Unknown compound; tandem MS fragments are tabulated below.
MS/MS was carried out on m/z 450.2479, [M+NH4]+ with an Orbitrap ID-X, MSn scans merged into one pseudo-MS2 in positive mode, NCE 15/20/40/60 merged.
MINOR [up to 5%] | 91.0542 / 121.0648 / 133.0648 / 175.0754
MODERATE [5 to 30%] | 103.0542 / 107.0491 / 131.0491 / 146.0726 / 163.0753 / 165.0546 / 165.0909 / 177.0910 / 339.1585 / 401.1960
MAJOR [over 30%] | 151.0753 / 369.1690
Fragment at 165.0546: C9H9O3+
Loss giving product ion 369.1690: C2H11NO2
Any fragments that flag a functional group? 107.0491 = hydroxybenzyl
Which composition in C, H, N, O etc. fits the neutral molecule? C24H32O7
Which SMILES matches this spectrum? COCC(Cc1ccc(OC)c(OC)c1)C(COC)Cc1cc(OC)c2c(c1)OCO2
What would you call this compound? Niranthin
Source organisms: Phyllanthus niruri, Phyllanthus urinaria and others
